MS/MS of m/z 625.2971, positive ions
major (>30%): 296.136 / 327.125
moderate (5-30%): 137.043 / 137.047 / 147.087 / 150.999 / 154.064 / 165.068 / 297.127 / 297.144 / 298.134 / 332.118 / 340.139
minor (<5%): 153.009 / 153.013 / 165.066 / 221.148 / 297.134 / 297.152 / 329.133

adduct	[2M+Na]+
formula	C15H19N5O2
precursor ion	C30H38N10NaO4+
fragments	137.047 C5H5N4O+
smiles	CCc1ccc(-c2nnn(CC(=O)N3CCOCC3)n2)cc1
instrument	Bruker timsTOF Pro 2
collision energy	60 eV
ccs	249.2
